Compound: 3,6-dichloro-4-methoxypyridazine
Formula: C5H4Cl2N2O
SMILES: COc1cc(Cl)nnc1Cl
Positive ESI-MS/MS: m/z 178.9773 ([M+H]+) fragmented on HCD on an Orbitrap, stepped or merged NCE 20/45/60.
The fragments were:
tall [above 30% of base peak] at m/z 178.9774 [C5H5Cl2N2O+],73.9790.
medium [5-30%] at m/z 72.9837,68.0129,128.9848 [C4H2ClN2O+],86.9631.
short [below 5%] at m/z 66.0211.
